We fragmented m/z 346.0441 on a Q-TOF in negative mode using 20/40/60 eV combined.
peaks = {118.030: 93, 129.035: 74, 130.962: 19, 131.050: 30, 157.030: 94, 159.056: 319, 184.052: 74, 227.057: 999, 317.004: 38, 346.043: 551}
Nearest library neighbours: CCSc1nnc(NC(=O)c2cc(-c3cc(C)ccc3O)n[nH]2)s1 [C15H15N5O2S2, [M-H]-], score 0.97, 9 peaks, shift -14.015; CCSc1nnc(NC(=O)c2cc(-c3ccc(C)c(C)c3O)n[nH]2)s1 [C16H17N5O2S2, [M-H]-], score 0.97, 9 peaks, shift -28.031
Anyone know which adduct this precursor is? [M-H]-
What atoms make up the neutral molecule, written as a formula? C14H13N5O2S2
What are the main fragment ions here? 317.004 C12H7N5O2S2-, 184.052 C10H6N3O-, 159.056 C9H7N2O-
Structural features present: amide, phenol, thioether, benzene ring, pyrazole
SMILES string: CCSc1nnc(NC(=O)c2cc(-c3ccccc3O)n[nH]2)s1
